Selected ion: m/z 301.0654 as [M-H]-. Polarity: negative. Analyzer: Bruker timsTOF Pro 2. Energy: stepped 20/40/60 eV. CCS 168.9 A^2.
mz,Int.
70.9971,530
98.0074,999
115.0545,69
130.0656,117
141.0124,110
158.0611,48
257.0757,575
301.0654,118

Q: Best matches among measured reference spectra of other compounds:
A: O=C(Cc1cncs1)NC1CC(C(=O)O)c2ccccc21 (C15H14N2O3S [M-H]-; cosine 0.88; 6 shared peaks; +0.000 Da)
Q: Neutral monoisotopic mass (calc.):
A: 302.0725
Q: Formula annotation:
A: C15H14N2O3S
Q: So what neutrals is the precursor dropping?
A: CO2 (carbon dioxide) to 257.0757
Q: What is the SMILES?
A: Cc1ncsc1C(=O)NC1CC(C(=O)O)c2ccccc21
Q: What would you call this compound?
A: 3-(4-methyl-1,3-thiazole-5-amido)-2,3-dihydro-1H-indene-1-carboxylic acid
